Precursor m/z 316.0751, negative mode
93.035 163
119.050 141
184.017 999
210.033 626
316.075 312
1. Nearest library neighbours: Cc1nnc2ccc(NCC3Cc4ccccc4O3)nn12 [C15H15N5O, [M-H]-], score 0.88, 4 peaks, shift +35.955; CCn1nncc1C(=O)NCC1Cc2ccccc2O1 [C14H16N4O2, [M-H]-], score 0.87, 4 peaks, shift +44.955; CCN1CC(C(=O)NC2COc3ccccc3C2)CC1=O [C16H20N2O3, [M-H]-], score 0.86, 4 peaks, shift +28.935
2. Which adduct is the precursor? [M-H]-
3. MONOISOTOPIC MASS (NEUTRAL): 317.0819
4. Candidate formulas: C17H16ClNO3 (+1.6 ppm), C13H17F2N3S2 (-2.6 ppm), C12H25Cl2NS2 (+5.8 ppm), C8H21ClN5O2PS (-5.8 ppm), C9H21FN3O2PS2 (+8.5 ppm); 61 CHNOPSFCl formulas within 10 ppm
5. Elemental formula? C17H16ClNO3
6. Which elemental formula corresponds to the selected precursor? C17H15ClNO3-
7. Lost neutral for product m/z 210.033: C7H6O
8. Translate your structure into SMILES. COc1cc(Cl)cc(C(=O)NCC2Cc3ccccc3O2)c1
9. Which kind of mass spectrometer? Bruker timsTOF Pro 2
10. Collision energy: 20/40/60 eV combined
11. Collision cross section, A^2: 180.1
